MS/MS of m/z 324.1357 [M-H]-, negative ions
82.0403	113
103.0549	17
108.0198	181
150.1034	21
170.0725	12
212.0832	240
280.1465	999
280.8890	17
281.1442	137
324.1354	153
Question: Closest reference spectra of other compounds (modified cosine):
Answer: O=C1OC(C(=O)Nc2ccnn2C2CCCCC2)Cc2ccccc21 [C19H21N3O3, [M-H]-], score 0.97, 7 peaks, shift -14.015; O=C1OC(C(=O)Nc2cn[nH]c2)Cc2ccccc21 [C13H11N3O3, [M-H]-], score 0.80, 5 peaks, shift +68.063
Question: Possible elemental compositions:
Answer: C9H21FN7O3P (+0.7 ppm), C18H19N3O3 (+1.0 ppm), C14H23F3NO2P (+3.5 ppm), C13H28ClN3S2 (+5.1 ppm); 39 CHNOPSFCl formulas within 10 ppm
Question: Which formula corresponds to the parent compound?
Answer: C18H19N3O3
Question: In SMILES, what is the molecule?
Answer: O=C1OC(C(=O)Nc2ccnn2C2CCCC2)Cc2ccccc21
Question: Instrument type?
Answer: Bruker timsTOF Pro 2
Question: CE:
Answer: 20/40/60 eV combined
Question: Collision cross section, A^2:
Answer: 175.4
